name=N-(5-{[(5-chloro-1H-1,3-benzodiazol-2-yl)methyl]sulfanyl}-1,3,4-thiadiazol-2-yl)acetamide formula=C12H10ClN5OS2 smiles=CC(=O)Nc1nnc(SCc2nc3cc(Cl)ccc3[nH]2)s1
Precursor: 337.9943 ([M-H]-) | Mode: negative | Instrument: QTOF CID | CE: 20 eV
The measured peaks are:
130.9615   21 / 131.9696   254 / 172.9726   73 / 173.9802   1000 / 295.9835   74 / 337.9946   133
